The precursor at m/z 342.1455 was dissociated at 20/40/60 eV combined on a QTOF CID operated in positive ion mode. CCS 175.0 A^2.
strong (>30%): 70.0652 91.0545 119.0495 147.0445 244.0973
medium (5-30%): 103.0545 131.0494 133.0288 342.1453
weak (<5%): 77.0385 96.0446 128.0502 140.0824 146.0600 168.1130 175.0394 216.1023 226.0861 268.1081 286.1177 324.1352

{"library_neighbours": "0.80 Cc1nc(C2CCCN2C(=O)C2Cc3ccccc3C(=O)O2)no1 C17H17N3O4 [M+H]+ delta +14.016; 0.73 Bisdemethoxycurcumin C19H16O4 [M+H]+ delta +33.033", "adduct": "[M+H]+", "neutral_mass": "341.1376", "formula": "C18H19N3O4", "precursor_ion": "C18H20N3O4+", "fragments": "244.0973 C14H14NO3+, 147.0445 C9H7O2+, 119.0495 C8H7O+, 91.0545 C7H7+, 70.0652 C4H8N+", "smiles": "CCc1nc(C2CCCN2C(=O)C2Cc3ccccc3C(=O)O2)no1", "name": "3-[2-(5-ethyl-1,2,4-oxadiazol-3-yl)pyrrolidine-1-carbonyl]-3,4-dihydro-1H-2-benzopyran-1-one"}
